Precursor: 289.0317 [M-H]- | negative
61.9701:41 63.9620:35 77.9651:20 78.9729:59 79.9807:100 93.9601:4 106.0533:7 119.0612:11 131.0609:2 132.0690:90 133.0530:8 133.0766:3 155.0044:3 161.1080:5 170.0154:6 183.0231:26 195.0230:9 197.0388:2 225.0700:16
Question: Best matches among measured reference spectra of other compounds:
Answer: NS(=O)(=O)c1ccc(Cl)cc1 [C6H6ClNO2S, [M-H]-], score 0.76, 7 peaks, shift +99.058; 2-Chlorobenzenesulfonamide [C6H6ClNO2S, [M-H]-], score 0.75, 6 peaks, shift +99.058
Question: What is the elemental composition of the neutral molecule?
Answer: C10H14N2O4S2
Question: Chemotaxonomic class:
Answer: Sulfanilides
Question: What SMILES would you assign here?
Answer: NS(=O)(=O)c1ccc(N2CCCCS2(=O)=O)cc1
Question: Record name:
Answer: sultiame
Question: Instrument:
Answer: Orbitrap ID-X
Question: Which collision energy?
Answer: NCE 60%
